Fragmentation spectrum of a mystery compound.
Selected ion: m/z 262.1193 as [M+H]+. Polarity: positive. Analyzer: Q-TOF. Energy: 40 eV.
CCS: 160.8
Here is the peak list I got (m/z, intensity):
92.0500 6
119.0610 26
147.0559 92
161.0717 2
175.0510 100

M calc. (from [M+H]+): 262.1193 - 1.0073 = 261.1120 Da
Entry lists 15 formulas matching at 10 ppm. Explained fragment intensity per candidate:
C13H15N3O3 +2.6 ppm, 100%
C7H16N7O2P +6.6 ppm, 100%
C11H12FN7 -6.9 ppm, 14%
Parsimony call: C13H15N3O3 (+2.6 ppm, RDBE 8) beats C7H16N7O2P, which covers the fragments equally but needs more heteroatom kinds.
Given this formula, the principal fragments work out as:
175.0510 C9H7N2O2+, loss of C4H9NO
147.0559 C8H7N2O+, loss of C5H9NO2
119.0610 C7H7N2+, loss of C6H9NO3
Product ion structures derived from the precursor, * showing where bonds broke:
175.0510 *C(=O)c1ccc2c(c1)[nH]c(=O)n2C
147.0559 *c1ccc2c(c1)[nH]c(=O)n2C
Structure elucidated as COC1CN(C(=O)c2ccc3c(c2)[nH]c(=O)n3C)C1; its formula is C13H15N3O3.
Caveat: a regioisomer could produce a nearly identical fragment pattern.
